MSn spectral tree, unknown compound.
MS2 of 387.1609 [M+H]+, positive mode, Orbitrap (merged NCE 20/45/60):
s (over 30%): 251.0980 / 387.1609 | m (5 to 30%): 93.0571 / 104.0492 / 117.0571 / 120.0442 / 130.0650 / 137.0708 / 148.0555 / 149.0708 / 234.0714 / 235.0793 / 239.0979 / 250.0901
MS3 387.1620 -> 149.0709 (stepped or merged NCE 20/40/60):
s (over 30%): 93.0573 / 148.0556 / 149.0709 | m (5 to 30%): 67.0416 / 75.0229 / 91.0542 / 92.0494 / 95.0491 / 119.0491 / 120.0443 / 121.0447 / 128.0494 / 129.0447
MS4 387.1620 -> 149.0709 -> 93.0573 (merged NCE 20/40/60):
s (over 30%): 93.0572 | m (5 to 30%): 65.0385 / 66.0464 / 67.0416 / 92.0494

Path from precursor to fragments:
C23H20FN4O+ -(C15H11FN2)-> C8H9N2O+ -(C2H2NO)-> C6H7N+
Top-ranked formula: C23H19FN4O
Report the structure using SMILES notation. O=C(Cc1cccnc1)NCc1cn(-c2ccccc2)nc1-c1ccc(F)cc1
